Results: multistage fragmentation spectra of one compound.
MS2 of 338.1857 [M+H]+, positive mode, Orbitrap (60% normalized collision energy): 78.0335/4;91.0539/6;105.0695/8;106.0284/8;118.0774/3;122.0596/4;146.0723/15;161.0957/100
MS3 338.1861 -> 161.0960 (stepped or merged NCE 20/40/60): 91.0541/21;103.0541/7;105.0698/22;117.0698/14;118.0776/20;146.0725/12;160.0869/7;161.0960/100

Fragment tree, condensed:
C20H24N3O2+ -(C9H11N3O)-> C11H13O+
Based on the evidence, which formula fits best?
C20H23N3O2
Deduced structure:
CC1=NN(C(=O)c2ccc(C(C)(C)C)cc2)C(O)(c2cccnc2)C1
